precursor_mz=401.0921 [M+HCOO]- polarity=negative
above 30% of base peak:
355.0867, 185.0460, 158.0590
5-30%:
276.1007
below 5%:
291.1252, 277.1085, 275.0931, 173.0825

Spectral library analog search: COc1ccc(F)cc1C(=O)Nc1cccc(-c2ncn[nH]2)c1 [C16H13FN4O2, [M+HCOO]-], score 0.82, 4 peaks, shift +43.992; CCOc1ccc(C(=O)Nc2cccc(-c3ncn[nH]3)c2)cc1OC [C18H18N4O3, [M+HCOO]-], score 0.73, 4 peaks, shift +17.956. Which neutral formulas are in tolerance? C17H16N4O3S (-1.2 ppm), C18H22Cl2O3 (-2.0 ppm), C10H16N10OS2 (-3.1 ppm), C17H14ClFN6 (-3.8 ppm); 56 CHNOPSFCl formulas within 5 ppm. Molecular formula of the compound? C17H16N4O3S. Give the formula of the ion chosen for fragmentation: C18H17N4O5S-. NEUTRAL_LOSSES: CH2O2 (formic acid from the adduct) to 355.0867. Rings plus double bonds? 12. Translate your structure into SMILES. CS(=O)(=O)Cc1ccc(C(=O)Nc2cccc(-c3ncn[nH]3)c2)cc1. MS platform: Orbitrap ID-X. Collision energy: NCE 15/20/60 merged.
